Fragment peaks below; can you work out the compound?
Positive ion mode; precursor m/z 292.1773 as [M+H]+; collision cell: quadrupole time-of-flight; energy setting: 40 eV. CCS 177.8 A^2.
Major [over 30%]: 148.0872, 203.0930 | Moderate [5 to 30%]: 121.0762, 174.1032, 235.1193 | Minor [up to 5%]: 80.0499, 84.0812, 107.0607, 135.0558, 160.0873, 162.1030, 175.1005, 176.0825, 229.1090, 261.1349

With [M+H]+ as the ion type, we get M = 292.1773 - 1.0073 = 291.1700.
Formula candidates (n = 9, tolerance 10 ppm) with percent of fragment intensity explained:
C14H21N5O2 +1.7 ppm, 98%
C14H29NOS2 +3.3 ppm, 41%
C12H26N3O3P -4.0 ppm, 43%
C9H22ClN9 +4.7 ppm, 47%
Selected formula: C14H21N5O2 (error +1.7 ppm, RDBE 7).
Peak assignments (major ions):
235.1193 C11H15N4O2+, loss of C3H7N
229.1090 C12H13N4O+, loss of C2H9NO
203.0930 C10H11N4O+, loss of C4H11NO
174.1032 C10H12N3+, loss of C4H10N2O2
160.0873 C9H10N3+, loss of C5H12N2O2
148.0872 C8H10N3+, loss of C6H12N2O2
121.0762 C7H9N2+, loss of C7H13N3O2
It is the C14H21N5O2 compound drawn as COC(=O)N1CCc2nc(N3CCN(C)CC3)ncc2C1.
